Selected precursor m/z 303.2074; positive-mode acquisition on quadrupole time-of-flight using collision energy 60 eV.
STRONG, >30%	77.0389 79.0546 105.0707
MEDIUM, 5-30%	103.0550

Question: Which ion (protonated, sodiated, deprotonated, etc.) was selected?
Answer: [M+H]+
Question: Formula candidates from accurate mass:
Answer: C18H26N2O2 (+2.3 ppm), C16H31O3P (-3.2 ppm), C13H27ClN6 (+5.1 ppm), C13H26F4N2O (+6.6 ppm); 11 CHNOPSFCl formulas within 10 ppm
Question: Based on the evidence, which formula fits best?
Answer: C18H26N2O2
Question: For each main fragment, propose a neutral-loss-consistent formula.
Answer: 105.0707 C8H9+, 103.0550 C8H7+, 79.0546 C6H7+, 77.0389 C6H5+
Question: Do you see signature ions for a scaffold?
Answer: 77.0389 = phenyl
Question: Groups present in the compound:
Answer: urea; benzene ring
Question: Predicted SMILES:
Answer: CC(NC(=O)N(CCc1ccccc1)C1CCOC1)C1CC1
